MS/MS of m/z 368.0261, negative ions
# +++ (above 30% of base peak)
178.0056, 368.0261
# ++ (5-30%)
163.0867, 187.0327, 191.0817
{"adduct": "[M-H]-", "neutral_mass": "369.0339", "formula": "C18H12ClN3O2S", "fragments": "178.0056 C9H5ClNO-", "rdbe": "14", "smiles": "N#Cc1c(NC(=O)c2cc(-c3ccccc3Cl)on2)sc2c1CCC2", "instrument": "Orbitrap ID-X", "collision_energy": "NCE 20"}
